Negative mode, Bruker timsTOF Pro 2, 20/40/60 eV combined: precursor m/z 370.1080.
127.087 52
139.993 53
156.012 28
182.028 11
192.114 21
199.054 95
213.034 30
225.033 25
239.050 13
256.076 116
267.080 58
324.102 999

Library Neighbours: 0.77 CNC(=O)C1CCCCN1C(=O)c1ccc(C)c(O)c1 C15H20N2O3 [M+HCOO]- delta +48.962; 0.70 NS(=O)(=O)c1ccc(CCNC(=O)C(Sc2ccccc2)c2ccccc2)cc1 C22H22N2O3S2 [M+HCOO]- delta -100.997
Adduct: [M+HCOO]-
Formula: C14H19N3O4S
Rdbe: 7
Name: N-methyl-4-[(7-methyl-5-oxo-1,4-diazepan-1-yl)sulfonyl]benzamide
Smiles: CNC(=O)c1ccc(S(=O)(=O)N2CCNC(=O)CC2C)cc1
